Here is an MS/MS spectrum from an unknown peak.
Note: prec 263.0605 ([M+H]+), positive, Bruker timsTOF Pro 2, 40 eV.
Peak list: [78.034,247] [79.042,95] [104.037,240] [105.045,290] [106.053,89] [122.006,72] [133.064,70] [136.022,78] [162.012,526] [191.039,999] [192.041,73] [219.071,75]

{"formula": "C11H10N4O2S", "name": "1-[5-(pyridin-2-yl)-1,3,4-thiadiazol-2-yl]azetidine-3-carboxylic acid", "smiles": "O=C(O)C1CN(c2nnc(-c3ccccn3)s2)C1"}
